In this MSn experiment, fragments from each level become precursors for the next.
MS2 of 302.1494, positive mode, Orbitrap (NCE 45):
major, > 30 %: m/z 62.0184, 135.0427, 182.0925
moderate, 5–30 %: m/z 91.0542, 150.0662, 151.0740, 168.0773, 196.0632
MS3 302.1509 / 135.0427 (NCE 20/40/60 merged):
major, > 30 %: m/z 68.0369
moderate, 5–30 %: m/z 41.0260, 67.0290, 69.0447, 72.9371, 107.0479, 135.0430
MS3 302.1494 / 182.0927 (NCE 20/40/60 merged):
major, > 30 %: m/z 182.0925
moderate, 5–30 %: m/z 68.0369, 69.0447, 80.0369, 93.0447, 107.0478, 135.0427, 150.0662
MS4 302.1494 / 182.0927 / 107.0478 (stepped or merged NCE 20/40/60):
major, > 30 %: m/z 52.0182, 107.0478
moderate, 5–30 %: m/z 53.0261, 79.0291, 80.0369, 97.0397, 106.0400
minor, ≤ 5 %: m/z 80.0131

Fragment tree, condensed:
C16H20N3O3+, minus C10H15O2 gives C6H5N3O+
C16H20N3O3+, minus C8H8O gives C8H12N3O2+, minus C3H7O2 gives C5H5N3+
1. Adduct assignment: [M+H]+
2. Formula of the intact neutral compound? C16H19N3O3
3. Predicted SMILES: O(C)Cc1nc(OC)cc(N2CC(O)(c3ccccc3)C2)n1
